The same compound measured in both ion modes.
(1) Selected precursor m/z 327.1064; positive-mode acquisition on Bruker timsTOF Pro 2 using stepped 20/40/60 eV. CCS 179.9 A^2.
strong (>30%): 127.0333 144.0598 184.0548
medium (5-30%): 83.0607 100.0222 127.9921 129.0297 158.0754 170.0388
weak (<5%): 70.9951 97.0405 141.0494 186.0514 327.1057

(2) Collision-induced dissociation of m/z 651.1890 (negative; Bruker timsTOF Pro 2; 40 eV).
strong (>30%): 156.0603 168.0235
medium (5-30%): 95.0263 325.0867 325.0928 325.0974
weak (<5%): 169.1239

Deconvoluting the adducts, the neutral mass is 326.0991 from 327.1064 as [M+H]+; 326.0981 from 651.1890 as [2M-H]-.
1. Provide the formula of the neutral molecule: C12H18N6OS2
2. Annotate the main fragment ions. from the [2M-H]- precursor, 168.0235 C6H6N3OS-, 156.0603 C6H10N3S-
3. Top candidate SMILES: CNc1nc(CNC(=O)Nc2nnc(C(C)(C)C)s2)cs1
